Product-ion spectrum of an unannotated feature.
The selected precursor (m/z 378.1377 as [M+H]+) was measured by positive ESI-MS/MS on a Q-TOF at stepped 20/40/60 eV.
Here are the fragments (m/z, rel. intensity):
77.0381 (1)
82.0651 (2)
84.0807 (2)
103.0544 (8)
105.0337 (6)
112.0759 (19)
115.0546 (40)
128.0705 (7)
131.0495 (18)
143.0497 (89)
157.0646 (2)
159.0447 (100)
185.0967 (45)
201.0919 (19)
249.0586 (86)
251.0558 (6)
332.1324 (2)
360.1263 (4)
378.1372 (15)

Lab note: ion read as [M+H]+, so M = 378.1377 - 1.0073 = 377.1304 Da.
A 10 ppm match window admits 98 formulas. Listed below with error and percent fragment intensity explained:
C17H17F2N5O3 +1.3 ppm, 99%
C19H23NO5S +1.9 ppm, 99%
C21H20N3O2P +2.9 ppm, 99%
Equally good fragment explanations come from C19H23NO5S and C17H17F2N5O3. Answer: C19H23NO5S, with +1.9 ppm error and RDBE 9.
Explaining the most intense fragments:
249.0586 C13H13O3S+, loss of C6H11NO2
185.0967 C13H13O+, loss of C6H11NO4S
143.0497 C10H7O+, loss of C9H17NO4S
115.0546 C9H7+, loss of C10H17NO5S
112.0759 C6H10NO+, loss of C13H14O4S
The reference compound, CCCOc1ccc(S(=O)(=O)N2CCC(C(=O)O)CC2)c2ccccc12, has the formula C19H23NO5S.
Heads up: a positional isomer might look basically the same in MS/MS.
